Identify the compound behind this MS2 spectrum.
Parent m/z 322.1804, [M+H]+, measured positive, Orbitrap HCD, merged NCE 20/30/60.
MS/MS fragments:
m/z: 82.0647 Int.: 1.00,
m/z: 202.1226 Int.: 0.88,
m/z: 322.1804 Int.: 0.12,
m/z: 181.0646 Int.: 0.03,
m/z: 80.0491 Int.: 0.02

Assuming [M+H]+, what neutral mass results? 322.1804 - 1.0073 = 321.1731 Da.
Mass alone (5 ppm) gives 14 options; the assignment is C21H23NO2, error +0.8 ppm, RDBE 11.
Product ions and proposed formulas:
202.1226 C13H16NO+, loss of C8H8O
82.0647 C5H8N+, loss of C16H16O2
Suggested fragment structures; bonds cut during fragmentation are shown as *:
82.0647 *C1CCCC(*)N1
The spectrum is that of 2-(6-phenacylpiperidin-2-yl)-1-phenylethanone, C21H23NO2, SMILES O=C(CC1CCCC(CC(=O)c2ccccc2)N1)c1ccccc1.
What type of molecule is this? Organic oxygen compounds / Organooxygen compounds
